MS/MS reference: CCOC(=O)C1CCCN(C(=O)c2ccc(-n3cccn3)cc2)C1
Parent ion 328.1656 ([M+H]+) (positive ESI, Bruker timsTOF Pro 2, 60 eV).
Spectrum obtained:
171.056 (40), 143.061 (71), 142.053 (35), 117.047 (35), 116.050 (100), 115.055 (10), 102.034 (3), 90.034 (7), 89.039 (25)
CCS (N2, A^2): 179.6
